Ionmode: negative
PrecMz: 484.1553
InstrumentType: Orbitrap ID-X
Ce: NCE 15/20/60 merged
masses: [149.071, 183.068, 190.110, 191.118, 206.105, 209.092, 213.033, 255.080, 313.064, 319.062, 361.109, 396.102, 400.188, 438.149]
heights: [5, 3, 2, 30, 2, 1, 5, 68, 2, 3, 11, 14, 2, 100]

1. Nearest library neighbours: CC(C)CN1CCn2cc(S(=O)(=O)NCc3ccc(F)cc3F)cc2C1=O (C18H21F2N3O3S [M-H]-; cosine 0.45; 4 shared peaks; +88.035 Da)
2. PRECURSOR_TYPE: [M+HCOO]-
3. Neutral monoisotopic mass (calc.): 439.1566
4. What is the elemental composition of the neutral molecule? C23H25N3O4S
5. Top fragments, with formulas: 438.149 C23H24N3O4S-; 255.080 C11H15N2O3S-; 191.118 C11H15N2O-
6. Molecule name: 1-OXO-N-(4-PHENOXYPHENYL)-2-(PROPAN-2-YL)-1H,2H,3H,4H,5H-PYRROLO[1,2-A][1,4]DIAZEPINE-8-SULFONAMIDE
7. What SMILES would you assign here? CC(C)N1CCCn2cc(S(=O)(=O)Nc3ccc(Oc4ccccc4)cc3)cc2C1=O
